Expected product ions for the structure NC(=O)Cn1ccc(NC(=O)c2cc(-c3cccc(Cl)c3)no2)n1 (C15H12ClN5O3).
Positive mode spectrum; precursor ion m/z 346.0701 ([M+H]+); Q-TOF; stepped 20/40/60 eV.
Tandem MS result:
(75.0230 88) "C6H3+" | (96.0558 259) "C4H6N3+" | (110.9999 525) "C6H4Cl+" | (122.0353 274) "C5H4N3O+" | (123.0002 109) | (146.0354 98) | (150.0112 453) "C8H5ClN+" | (167.0564 92) "C6H7N4O2+" | (178.0063 999) "C9H5ClNO+" | (191.0570 355) "C8H7N4O2+" | (273.0537 123) "C13H10ClN4O+" | (301.0493 286) "C14H10ClN4O2+" | (328.0604 73) "C15H11ClN5O2+" | (346.0704 835) "C15H13ClN5O3+"
Collision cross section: 187.7
